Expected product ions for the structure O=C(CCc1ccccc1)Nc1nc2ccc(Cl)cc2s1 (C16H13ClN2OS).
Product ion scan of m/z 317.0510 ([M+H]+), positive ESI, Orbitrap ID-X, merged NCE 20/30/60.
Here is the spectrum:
moz:184.9933 | h:100 | annotation:C7H6ClN2S+; moz:105.0696 | h:23 | annotation:C8H9+; moz:317.0507 | h:15 | annotation:C16H14ClN2OS+; moz:150.0244 | h:15 | annotation:C7H6N2S+; moz:91.0541 | h:4 | annotation:C7H7+
